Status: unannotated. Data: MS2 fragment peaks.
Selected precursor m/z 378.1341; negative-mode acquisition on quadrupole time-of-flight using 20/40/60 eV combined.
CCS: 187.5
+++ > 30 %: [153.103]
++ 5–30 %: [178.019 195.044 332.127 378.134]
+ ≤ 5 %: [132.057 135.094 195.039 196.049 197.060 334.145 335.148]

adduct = [M+HCOO]-
neutral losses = CH2O2 (formic acid from the adduct) to 332.127
formula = C16H20ClN5O
smiles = CC1CC=CCC1NC(=O)NCCc1cnc2c(Cl)cnn2c1
